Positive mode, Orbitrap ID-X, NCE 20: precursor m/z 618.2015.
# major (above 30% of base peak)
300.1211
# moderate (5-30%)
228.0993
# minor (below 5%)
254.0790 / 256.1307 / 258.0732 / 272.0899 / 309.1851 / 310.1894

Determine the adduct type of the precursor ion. [M+NH4]+
MolecularFormula: C26H25F9N2O4
Name: Torcetrapib
Top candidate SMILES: CCOC(=O)N1c2ccc(C(F)(F)F)cc2C(N(Cc2cc(C(F)(F)F)cc(C(F)(F)F)c2)C(=O)OC)CC1CC
